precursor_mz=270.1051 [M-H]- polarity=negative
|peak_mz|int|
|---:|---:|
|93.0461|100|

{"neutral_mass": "271.1121", "formula": "C15H14FN3O", "fragments": "93.0461 C5H5N2-", "name": "3-[1-(3-fluorophenyl)cyclopropyl]-1-(pyridin-3-yl)urea", "smiles": "O=C(Nc1cccnc1)NC1(c2cccc(F)c2)CC1", "instrument": "Bruker timsTOF Pro 2", "collision_energy": "40 eV", "ccs": "165.1"}
